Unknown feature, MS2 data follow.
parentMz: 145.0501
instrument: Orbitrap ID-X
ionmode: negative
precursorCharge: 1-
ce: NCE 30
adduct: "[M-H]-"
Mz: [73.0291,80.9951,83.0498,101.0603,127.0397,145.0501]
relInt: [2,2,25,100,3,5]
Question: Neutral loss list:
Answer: H2O (water) to 127.0397, CO2 (carbon dioxide) to 101.0603
Question: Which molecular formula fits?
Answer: C6H10O4
Question: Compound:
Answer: 2-METHYLGLUTARIC ACID
Question: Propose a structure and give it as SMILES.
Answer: CC(CCC(=O)O)C(=O)O
